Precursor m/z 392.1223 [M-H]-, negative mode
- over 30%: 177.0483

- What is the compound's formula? C17H23N5O2S2
- Best-matching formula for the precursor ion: C17H22N5O2S2-
- Which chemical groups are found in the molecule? sulfonamide; thiophene; pyrazole
- Connectivity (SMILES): Cc1nn(CCNS(=O)(=O)c2c(C)nn(C)c2C)c(C)c1-c1ccsc1
- Instrument: Orbitrap ID-X
- Collision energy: NCE 45%
